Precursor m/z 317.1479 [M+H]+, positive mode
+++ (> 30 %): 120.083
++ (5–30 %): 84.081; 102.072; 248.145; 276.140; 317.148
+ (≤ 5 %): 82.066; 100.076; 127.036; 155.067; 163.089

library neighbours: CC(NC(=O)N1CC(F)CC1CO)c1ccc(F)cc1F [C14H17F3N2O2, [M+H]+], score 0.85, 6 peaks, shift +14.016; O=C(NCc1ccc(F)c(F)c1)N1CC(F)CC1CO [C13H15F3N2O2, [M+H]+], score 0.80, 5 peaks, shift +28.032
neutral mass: 316.1399
candidate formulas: C15H19F3N2O2 (+2.4 ppm), C11H26FN2O3PS (+6.5 ppm), C10H26ClN4O3P (-7.8 ppm), C14H21FN2O5 (-8.9 ppm); 42 CHNOPSFCl formulas within 10 ppm
formula: C15H19F3N2O2
fragments: 155.067 C9H9F2+; 120.083 C5H11FNO+; 102.072 C5H9FN+; 84.081 C5H10N+
rdbe: 6
groups: alcohol; urea; benzene ring; pyrrolidine; aryl fluoride
smiles: CCC(NC(=O)N1CC(F)CC1CO)c1ccc(F)cc1F
name: N-[1-(2,4-difluorophenyl)propyl]-4-fluoro-2-(hydroxymethyl)pyrrolidine-1-carboxamide
instrument: Bruker timsTOF Pro 2
collision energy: 20 eV
ccs: 170.8
